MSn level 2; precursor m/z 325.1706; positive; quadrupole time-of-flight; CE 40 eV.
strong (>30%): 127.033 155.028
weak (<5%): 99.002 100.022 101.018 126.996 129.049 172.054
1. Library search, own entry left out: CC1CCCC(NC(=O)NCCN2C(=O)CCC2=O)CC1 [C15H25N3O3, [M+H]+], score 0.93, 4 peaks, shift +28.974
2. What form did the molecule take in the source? [M+H]+
3. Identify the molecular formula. C15H24N4O2S
4. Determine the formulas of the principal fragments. 155.028 C6H7N2OS+; 127.033 C5H7N2S+; 99.002 C3H3N2S+
5. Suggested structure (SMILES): CCNc1ncc(C(=O)NC2CCC(=O)NC2C(C)(C)C)s1
